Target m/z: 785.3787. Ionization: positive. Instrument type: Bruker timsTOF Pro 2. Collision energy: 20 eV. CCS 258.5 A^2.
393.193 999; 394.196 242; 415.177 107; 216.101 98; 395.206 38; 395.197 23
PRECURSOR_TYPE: [2M+H]+. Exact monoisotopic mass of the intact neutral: 392.1848. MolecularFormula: C22H24N4O3. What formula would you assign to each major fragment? 393.193 C22H25N4O3+; 216.101 C13H14NO2+. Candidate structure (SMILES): O=C(Nc1cccc(N2CCNC2=O)c1)C1CCCN1C(=O)Cc1ccccc1.
